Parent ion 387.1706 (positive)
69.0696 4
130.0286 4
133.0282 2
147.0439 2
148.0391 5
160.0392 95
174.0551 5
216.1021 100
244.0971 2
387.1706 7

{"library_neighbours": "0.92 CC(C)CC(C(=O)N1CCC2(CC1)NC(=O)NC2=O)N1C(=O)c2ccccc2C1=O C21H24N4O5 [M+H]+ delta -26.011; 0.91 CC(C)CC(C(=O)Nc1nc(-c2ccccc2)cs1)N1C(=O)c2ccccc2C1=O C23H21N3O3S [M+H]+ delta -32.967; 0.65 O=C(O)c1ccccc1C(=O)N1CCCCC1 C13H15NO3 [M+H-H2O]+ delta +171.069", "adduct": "[M+H]+", "neutral_mass": "386.1630", "formula": "C24H22N2O3", "fragments": "216.1021 C13H14NO2+; 174.0551 C10H8NO2+; 160.0392 C9H6NO2+; 148.0391 C8H6NO2+; 130.0286 C8H4NO+; 69.0696 C5H9+", "smiles": "CC(C)CC(C(=O)Nc1ccc2ccccc2c1)N1C(=O)c2ccccc2C1=O", "name": "2-(1,3-dioxo-1,3-dihydro-2H-isoindol-2-yl)-4-methyl-N-(2-naphthyl)pentanamide", "instrument": "Orbitrap ID-X", "collision_energy": "merged NCE 15/20/60"}
